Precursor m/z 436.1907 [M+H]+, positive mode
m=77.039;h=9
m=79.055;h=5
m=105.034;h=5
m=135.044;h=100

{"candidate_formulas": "C29H25NO3 (0.0 ppm), C21H29N3O5S (+1.5 ppm), C13H34ClN7O3S2 (-4.3 ppm), C15H29ClF3N5O4 (-6.0 ppm), C14H30FN3O11 (-6.9 ppm); 154 CHNOPSFCl formulas within 10 ppm", "formula": "C21H29N3O5S", "groups": "amide, sulfone, tertiary amine, benzene ring, piperazine", "smiles": "O=C(CN1CCN(Cc2ccc3c(c2)OCO3)CC1)N(C1CC1)C1CCS(=O)(=O)C1", "instrument": "Bruker timsTOF Pro 2", "collision_energy": "60 eV", "ccs": "197.3"}
